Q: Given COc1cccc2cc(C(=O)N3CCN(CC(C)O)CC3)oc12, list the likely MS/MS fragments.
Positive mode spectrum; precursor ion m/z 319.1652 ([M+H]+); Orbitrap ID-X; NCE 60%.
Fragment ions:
│ mz │ Relative intensity │ Ion │
│ 84.080 │ 2 │ C5H10N+ │
│ 89.038 │ 5 │ C7H5+ │
│ 91.054 │ 3 │ C7H7+ │
│ 117.033 │ 10 │ C8H5O+ │
│ 119.049 │ 18 │ C8H7O+ │
│ 135.044 │ 3 │ C8H7O2+ │
│ 147.044 │ 4 │ C9H7O2+ │
│ 175.039 │ 100 │ C10H7O3+ │
│ 203.058 │ 3 │ C11H9NO3+ │
│ 218.081 │ 13 │ C12H12NO3+ │
│ 229.073 │ 7 │ C13H11NO3+ │
│ 244.097 │ 7 │ C14H14NO3+ │
